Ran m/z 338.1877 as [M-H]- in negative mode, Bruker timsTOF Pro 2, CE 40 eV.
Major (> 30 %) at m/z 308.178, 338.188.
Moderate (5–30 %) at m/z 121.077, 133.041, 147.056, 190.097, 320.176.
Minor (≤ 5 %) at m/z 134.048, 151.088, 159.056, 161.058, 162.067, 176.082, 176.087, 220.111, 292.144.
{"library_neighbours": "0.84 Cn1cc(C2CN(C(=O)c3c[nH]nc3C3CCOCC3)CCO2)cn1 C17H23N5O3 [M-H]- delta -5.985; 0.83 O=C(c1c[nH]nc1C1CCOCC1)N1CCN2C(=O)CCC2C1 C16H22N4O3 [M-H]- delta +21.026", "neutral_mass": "339.1947", "formula": "C20H25N3O2", "smiles": "Cc1cccc(C2CCN(C(=O)c3c[nH]nc3C3CCOCC3)C2)c1"}
